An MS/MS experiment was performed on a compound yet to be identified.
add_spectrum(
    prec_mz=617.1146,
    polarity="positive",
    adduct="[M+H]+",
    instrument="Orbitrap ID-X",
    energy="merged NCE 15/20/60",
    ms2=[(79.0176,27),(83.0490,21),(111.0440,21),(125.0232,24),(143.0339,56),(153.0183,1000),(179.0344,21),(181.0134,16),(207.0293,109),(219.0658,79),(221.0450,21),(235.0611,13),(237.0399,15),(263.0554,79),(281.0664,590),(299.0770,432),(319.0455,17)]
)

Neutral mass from [M+H]+: 617.1146 - 1.0073 = 616.1073 Da.
We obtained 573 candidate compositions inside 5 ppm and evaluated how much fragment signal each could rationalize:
C29H28O11S2 0.0 ppm, 100%
C23H27F3O14S -0.1 ppm, 100%
C19H18F2N10O12 -0.1 ppm, 100%
C28H24O16 +1.4 ppm, 100%
Equal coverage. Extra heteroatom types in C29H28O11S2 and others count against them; C28H24O16 stands (+1.4 ppm, RDBE 17).
What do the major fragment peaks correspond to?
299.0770 C13H15O8+, loss of C15H10O8
281.0664 C13H13O7+, loss of C15H12O9
263.0554 C13H11O6+, loss of C15H14O10
219.0658 C12H11O4+, loss of C16H14O12
207.0293 C10H7O5+, loss of C18H18O11
153.0183 C7H5O4+, loss of C21H20O12; flavonoid A-ring RDA ion (1,3A+)
143.0339 C6H7O4+, loss of C22H18O12
These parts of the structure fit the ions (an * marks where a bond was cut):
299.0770 *C1OC(C)C(O)C(O)C1OC(=O)c1cc(O)c(O)c(O)c1
153.0183 *C(=O)c1cc(O)c(O)c(O)c1
What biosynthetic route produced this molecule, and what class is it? Shikimates and Phenylpropanoids > Flavonoids > Flavonols
Natural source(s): Phedimus selskianus, Morella rubra
So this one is Gallomyricitrin, C28H24O16, with SMILES CC1OC(Oc2c(-c3cc(O)c(O)c(O)c3)oc3cc(O)cc(O)c3c2=O)C(OC(=O)c2cc(O)c(O)c(O)c2)C(O)C1O.
